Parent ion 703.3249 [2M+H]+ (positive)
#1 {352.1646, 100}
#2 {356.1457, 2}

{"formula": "C20H21N3O3", "instrument": "Bruker timsTOF Pro 2", "collision_energy": "20 eV", "ccs": "268.2"}
